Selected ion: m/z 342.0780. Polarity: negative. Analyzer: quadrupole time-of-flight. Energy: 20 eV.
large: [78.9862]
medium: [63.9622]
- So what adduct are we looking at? [M-H]-
- What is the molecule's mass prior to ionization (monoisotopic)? 343.0854
- Best-fit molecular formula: C16H16F3NO2S
- Fragment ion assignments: 78.9862 CH3O2S-; 63.9622 O2S-
- Proposed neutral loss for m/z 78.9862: C15H12F3N
- Unsaturation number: 8
- What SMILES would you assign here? CS(=O)(=O)Cc1ccccc1NCc1ccccc1C(F)(F)F
